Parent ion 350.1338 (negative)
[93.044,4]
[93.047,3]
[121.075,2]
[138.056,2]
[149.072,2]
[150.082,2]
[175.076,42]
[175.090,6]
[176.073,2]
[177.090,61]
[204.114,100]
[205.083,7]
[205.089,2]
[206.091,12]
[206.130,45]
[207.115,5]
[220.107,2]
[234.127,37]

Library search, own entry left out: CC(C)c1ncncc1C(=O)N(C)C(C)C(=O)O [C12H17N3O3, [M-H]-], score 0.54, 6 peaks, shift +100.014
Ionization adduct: [M+HCOO]-
What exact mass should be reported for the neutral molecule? 305.1351
Molecular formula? C13H18F3N3O2
Annotate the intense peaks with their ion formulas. 206.130 C11H16N3O-, 206.091 C8H11F3N3-, 204.114 C11H14N3O-
Proposed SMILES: CCN(CC(O)C(F)(F)F)C(=O)c1cncnc1C(C)C
MS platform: Bruker timsTOF Pro 2
Energy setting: 40 eV
CCS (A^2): 172.3
